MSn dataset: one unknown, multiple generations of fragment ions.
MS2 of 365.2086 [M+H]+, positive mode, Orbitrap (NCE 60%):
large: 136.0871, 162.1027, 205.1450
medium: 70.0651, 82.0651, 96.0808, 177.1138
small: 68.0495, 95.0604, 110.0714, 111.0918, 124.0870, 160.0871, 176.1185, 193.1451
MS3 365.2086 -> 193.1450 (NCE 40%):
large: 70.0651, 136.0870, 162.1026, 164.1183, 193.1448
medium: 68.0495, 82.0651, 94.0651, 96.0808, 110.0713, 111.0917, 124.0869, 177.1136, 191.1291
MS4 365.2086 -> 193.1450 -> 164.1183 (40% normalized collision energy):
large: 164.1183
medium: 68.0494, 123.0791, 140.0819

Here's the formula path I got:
C20H25N6O+ -(C10H8N2O)-> C10H17N4+ -(CH3N)-> C9H14N3+
State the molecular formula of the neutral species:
C20H24N6O
Report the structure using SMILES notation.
c1ccc(-c2noc(CCN3CCCC(c4n[nH]c(C5CC5)n4)C3)n2)cc1
